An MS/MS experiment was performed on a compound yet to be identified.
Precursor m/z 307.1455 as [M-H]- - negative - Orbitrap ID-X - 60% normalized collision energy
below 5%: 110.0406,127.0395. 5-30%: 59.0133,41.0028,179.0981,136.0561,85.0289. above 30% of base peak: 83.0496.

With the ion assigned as [M-H]-, the free molecule has mass 307.1455 + 1.0073 = 308.1528.
Mass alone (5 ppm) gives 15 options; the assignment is C16H21FN2O3, error -2.7 ppm, RDBE 7.
MS2 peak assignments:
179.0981 C10H12FN2-, loss of C6H8O3
136.0561 C8H7FN-, loss of C8H13NO3
85.0289 C4H5O2-, loss of C12H15FN2O
83.0496 C5H7O-, loss of C11H13FN2O2
59.0133 C2H3O2-, loss of C14H17FN2O; acetate or sugar cross-ring ion
41.0028 C2HO-, loss of C14H19FN2O2
Structural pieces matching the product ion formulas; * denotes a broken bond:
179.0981 *N1CCN(c2ccc(F)cc2)CC1
85.0289 *C(C)CC(=O)O
59.0133 *CC(=O)O
It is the C16H21FN2O3 compound drawn as CC(CC(=O)O)CC(=O)N1CCN(c2ccc(F)cc2)CC1.
